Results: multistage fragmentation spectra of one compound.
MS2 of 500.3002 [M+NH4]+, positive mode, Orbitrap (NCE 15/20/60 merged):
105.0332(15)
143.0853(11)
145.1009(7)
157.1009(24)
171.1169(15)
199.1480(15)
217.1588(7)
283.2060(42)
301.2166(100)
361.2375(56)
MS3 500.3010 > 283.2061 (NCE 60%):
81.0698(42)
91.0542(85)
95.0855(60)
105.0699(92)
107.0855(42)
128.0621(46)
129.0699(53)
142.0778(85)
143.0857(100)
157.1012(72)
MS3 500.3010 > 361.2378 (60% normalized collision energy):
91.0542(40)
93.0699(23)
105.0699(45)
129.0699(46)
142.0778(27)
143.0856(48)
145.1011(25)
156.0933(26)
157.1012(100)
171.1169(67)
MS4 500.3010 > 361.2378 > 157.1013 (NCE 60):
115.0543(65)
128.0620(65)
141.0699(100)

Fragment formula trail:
C29H42NO6+ -(C9H15NO5)-> C20H27O+
C29H42NO6+ -(C7H9NO2)-> C22H33O4+ -(C10H20O4)-> C12H13+
Formula	C29H38O6
Class	Lipids and lipid-like molecules > Prenol lipids > Diterpenoids
Smiles	CC(=O)OC1C(OC(=O)c2ccccc2)C2C(C)(C)CC(=O)CC2(C)C23CCC(C)(C2)C(O)CC13
